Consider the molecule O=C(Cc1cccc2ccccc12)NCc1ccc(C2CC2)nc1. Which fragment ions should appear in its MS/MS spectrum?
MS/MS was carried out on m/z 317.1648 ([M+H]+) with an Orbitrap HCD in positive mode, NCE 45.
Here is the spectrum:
[105.069,21]; [117.057,46] "C8H7N+"; [120.080,27] "C8H10N+"; [131.072,46] "C9H9N+"; [132.080,1000] "C9H10N+"; [133.088,53] "C9H11N+"; [141.069,140] "C11H9+"; [149.107,148] "C9H13N2+"; [175.086,70] "C10H11N2O+"; [317.165,335] "C21H21N2O+"
